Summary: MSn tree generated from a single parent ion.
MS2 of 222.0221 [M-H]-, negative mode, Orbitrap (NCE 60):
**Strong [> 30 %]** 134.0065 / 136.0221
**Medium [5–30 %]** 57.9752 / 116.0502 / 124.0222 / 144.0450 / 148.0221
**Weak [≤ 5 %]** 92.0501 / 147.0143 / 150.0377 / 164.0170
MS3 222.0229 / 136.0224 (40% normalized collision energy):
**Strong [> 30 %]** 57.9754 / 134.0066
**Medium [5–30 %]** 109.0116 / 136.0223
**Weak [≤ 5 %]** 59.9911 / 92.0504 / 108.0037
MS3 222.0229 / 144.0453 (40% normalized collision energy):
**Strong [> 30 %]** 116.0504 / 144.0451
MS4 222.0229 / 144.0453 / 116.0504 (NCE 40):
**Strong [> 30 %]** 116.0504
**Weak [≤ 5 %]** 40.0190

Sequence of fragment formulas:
C10H8NO3S-, minus C3H2O3 gives C7H6NS-
C10H8NO3S-, minus CH2O2S gives C9H6NO-, minus CO gives C8H6N-
FORMULA	C10H9NO3S
SMILES	O=C(O)CN1C(=O)CSc2ccccc21
